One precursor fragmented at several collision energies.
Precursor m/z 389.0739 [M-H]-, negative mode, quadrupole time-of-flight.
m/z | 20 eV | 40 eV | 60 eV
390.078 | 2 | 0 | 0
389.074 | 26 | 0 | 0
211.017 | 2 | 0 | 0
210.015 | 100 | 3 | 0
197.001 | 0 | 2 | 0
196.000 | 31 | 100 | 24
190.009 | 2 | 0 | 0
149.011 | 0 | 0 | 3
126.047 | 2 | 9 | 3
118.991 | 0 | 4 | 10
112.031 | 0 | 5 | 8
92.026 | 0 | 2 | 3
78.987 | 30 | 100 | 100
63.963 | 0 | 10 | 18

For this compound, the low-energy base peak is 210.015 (C5H6F2N3O2S-) and the high-energy base peak is 78.987 (CH3O2S-).
{"fragments": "210.015 C5H6F2N3O2S-; 78.987 CH3O2S-; 63.963 O2S-", "formula": "C14H16F2N4O5S", "smiles": "COc1ccc(NC(=O)Cn2nc(C(F)F)c(S(C)(=O)=O)n2)cc1OC"}
